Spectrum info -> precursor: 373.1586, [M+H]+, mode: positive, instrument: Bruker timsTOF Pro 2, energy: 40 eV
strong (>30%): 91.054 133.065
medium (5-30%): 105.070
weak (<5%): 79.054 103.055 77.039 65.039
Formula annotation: C20H24N2O3S
Molecular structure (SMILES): CCc1ccc(C(=O)N2CCN(S(=O)(=O)Cc3ccccc3)CC2)cc1
